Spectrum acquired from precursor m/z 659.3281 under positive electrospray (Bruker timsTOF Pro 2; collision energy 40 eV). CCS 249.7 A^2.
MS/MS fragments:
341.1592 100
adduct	[2M+Na]+
neutral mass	318.1692
formula	C16H22N4O3
fragments	341.1592 C16H22N4NaO3+
